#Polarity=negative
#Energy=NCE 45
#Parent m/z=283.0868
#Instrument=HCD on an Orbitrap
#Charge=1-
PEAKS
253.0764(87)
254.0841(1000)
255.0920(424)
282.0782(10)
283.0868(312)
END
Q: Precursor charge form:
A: [M-H]-
Q: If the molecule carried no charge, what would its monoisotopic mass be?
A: 284.0950
Q: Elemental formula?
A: C19H12N2O
Q: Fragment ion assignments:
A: 255.0920 C18H11N2-; 254.0841 C18H10N2-; 253.0764 C18H9N2-
Q: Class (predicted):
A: Carbazoles
Q: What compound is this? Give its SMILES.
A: O=Cc1c2[nH]c3ccccc3c2cc2[nH]c3ccccc3c12
Q: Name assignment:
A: FICZ
